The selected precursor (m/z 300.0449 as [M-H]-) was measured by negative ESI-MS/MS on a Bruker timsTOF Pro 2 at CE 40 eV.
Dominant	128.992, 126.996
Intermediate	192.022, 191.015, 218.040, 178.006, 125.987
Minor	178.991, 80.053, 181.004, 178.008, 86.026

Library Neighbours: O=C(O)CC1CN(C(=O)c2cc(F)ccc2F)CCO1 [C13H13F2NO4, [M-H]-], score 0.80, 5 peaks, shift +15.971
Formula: C13H13ClFNO4
Fragments: 218.040 C9H10ClFNO2-; 192.022 C10H7ClNO-; 128.992 C6H3ClF-
Groups: carboxylic acid; amide; benzene ring; morpholine; aryl fluoride; aryl chloride
Smiles: O=C(O)CC1CN(C(=O)c2cc(Cl)ccc2F)CCO1
Name: 2-[4-(5-chloro-2-fluorobenzoyl)morpholin-2-yl]acetic acid
